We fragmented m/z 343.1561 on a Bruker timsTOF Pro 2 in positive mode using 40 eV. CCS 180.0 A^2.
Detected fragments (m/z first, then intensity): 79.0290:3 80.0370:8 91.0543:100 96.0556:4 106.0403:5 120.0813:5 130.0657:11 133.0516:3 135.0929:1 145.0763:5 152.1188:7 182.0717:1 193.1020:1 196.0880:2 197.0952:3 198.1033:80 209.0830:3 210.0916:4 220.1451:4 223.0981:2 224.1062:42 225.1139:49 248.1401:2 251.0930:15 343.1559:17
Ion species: [M+H]+. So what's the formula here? C21H18N4O. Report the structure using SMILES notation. N(C(=O)Cc1ccccc1)c1c(-c2ccc(C)cc2)nc2ncccn12.
